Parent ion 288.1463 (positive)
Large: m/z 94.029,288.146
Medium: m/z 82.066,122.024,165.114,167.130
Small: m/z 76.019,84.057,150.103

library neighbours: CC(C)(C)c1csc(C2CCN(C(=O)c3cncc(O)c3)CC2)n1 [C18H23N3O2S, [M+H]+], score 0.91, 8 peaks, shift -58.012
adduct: [M+H]+
neutral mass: 287.1382
candidate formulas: C8H23Cl2N7 (-0.6 ppm), C14H17N5O2 (+2.8 ppm), C13H22ClN3O2 (-3.6 ppm), C14H25NOS2 (+4.4 ppm), C7H22FN7S2 (+9.8 ppm); 19 CHNOPSFCl formulas within 10 ppm
formula: C14H17N5O2
groups: amide; pyridine; piperidine
smiles: c1(C2CCN(C(=O)c3cncc(O)c3)CC2)nncn1C
instrument: Bruker timsTOF Pro 2
collision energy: 20/40/60 eV combined
ccs: 166.1
